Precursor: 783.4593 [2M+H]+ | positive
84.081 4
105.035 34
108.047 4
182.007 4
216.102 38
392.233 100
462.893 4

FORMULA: C24H29N3O2
FRAGMENTS: 392.233 C24H30N3O2+; 216.102 C13H14NO2+; 105.035 C7H5O+; 84.081 C5H10N+
DIAGNOSTIC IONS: 105.035 = benzoyl, 84.081 = tetrahydropyridinium (piperidine type)
SMILES: C1(Nc2ccccc2)CCCN(C(=O)C2CCN(C(=O)c3ccccc3)CC2)C1
INSTRUMENT: Bruker timsTOF Pro 2
COLLISION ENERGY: 60 eV
CCS: 286.4
